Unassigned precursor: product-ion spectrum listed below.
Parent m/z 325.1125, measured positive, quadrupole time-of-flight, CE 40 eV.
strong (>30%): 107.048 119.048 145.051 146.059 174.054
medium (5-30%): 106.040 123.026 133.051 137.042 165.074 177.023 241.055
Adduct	[M+H]+
Formula	C17H16N4OS
Name	7-hydroxy-5-({[4-(propan-2-yl)phenyl]sulfanyl}methyl)pyrazolo[1,5-a]pyrimidine-3-carbonitrile
Smiles	CC(C)c1ccc(SCc2cc(O)n3ncc(C#N)c3n2)cc1
